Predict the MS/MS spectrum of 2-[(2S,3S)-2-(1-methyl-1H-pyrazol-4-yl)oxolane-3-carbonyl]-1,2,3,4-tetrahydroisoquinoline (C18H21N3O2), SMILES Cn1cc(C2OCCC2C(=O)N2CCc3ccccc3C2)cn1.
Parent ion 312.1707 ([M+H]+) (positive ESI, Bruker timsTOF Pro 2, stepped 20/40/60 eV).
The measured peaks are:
Tall	142.065; 160.076; 312.171
Medium	115.055; 116.052; 117.069; 132.081; 140.050
Short	91.055; 95.061; 105.070
